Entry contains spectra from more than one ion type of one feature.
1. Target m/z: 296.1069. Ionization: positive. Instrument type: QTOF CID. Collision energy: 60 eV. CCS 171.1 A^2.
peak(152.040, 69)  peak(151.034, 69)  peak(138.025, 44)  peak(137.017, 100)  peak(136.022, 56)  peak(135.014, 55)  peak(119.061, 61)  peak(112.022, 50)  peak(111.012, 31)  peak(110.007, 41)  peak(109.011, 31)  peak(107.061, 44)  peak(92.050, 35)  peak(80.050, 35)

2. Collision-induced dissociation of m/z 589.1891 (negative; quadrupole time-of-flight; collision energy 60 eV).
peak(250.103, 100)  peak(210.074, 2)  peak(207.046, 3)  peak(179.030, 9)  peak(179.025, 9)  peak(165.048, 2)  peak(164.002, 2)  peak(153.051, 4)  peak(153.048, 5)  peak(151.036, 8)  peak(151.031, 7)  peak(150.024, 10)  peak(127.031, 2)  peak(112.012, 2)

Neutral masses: 295.0996 from 296.1069 as [M+H]+, 295.0982 from 589.1891 as [2M-H]-.
formula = C13H17N3O3S
fragments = from the [M+H]+ precursor, 152.040 C7H8N2S+; 151.034 C7H7N2S+; 137.017 C6H5N2S+; 136.022 C7H6NS+; 135.014 C7H5NS+
smiles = Cc1nn(C)c2sc(C(=O)N(CC(=O)O)C(C)C)cc12
